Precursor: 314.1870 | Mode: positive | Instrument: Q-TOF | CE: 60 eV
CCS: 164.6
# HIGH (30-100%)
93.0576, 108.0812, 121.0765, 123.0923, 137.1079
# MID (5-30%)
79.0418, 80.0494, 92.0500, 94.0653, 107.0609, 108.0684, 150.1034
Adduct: [M+H]+. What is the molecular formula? C18H23N3O2. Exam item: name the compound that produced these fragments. 5-({[(3,4-dihydro-2H-1,5-benzodioxepin-6-yl)methyl]amino}methyl)-N,N-dimethylpyridin-2-amine. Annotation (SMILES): CN(C)c1ccc(CNCc2cccc3c2OCCCO3)cn1.
